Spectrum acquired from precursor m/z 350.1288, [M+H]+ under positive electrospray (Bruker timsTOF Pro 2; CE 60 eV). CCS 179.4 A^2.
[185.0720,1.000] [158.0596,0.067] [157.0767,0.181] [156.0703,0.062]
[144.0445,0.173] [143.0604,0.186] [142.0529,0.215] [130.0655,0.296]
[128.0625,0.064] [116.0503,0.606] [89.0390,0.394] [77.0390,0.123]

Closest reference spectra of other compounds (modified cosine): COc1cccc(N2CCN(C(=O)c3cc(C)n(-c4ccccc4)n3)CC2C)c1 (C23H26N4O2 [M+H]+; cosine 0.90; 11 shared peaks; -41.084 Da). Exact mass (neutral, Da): 349.1209. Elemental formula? C15H19N5O3S. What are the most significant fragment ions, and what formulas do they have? 185.0720 C11H9N2O+, 157.0767 C10H9N2+, 143.0604 C9H7N2+. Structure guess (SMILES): Cc1cc(C(=O)N2CCN(S(N)(=O)=O)CC2)nn1-c1ccccc1.
